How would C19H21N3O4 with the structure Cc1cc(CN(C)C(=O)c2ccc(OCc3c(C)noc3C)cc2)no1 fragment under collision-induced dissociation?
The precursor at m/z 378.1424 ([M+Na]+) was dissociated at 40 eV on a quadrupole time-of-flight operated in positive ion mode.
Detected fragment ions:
M/Z:
93.034 110.061 121.029 186.053 268.079 268.083 268.091 378.142
I:
10 14 100 4 7 5 5 8
assignment:
[C6H5O+] [C6H8NO+] [C7H5O2+] [C9H9NNaO2+] - - - [C19H21N3NaO4+]
CCS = 180.5
